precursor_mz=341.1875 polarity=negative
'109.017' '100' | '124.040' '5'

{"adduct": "[M-H]-", "neutral_mass": "342.1943", "formula": "C20H26N2O3", "fragments": "124.040 C6H6NO2-; 109.017 C5H3NO2-", "rdbe": "9", "smiles": "c1cc(C(C)C)c(NC(=O)COc2cccnc2OC)c(C(C)C)c1", "instrument": "Bruker timsTOF Pro 2", "collision_energy": "60 eV", "ccs": "185.7"}
